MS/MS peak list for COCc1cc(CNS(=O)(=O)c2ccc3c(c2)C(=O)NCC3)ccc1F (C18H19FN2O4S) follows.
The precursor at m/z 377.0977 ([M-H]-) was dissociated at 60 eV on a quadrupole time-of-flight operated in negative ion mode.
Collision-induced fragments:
64.969 : 29 (HO2S-)
107.030 : 45 (C7H4F-)
107.040 : 11
116.050 : 8 (C8H6N-)
132.047 : 8
138.014 : 9 (C7H6OS-)
139.057 : 31 (C8H8FO-)
144.045 : 15 (C9H6NO-)
146.061 : 100 (C9H8NO-)
148.042 : 9
162.055 : 42
163.999 : 12
175.011 : 15
192.008 : 8
193.021 : 12
210.024 : 10
Collision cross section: 186.6
